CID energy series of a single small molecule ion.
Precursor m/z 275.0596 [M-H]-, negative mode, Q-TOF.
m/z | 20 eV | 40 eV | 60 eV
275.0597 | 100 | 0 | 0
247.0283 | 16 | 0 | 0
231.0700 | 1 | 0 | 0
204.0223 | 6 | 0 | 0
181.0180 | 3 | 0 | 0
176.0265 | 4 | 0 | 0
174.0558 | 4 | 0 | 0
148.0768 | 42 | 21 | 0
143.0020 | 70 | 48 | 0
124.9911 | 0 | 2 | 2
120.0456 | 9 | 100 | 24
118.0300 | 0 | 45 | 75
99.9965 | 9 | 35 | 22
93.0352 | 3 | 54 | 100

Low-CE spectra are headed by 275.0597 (C14H12ClN2O2-); high-CE spectra are headed by 93.0352 (C6H5O-).
Fragments: 247.0283 C12H8ClN2O2-, 148.0768 C9H10NO-, 143.0020 C5H4ClN2O-, 120.0456 C7H6NO-, 118.0300 C7H4NO-, 99.9965 C4H3ClN-, 93.0352 C6H5O-
Formula: C14H13ClN2O2
Smiles: O=C(NC1CCOc2ccccc21)c1cc(Cl)c[nH]1
